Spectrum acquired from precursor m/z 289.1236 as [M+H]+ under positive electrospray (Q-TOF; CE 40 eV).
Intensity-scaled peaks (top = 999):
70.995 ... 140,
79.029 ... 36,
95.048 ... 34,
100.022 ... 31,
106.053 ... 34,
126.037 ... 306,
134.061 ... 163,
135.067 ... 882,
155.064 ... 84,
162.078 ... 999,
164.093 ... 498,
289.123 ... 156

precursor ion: C13H17N6S+
fragments: 164.093 C7H10N5+, 162.078 C7H8N5+, 135.067 C6H7N4+
formula: C13H16N6S
smiles: CCc1nc(CN(C)c2ccc3nc(C)nn3n2)cs1
